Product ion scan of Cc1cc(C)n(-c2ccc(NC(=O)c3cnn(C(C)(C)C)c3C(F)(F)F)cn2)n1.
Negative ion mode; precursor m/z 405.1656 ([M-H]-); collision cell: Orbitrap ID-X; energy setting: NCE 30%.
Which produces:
mass, abundance, Annotation
121.0767, 10, C7H9N2-
135.0172, 100, C4H2F3N2-
191.0798, 47, C8H10F3N2-
213.0779, 7, C11H9N4O-
349.1036, 20, C15H12F3N6O-
405.1667, 10, C19H20F3N6O-
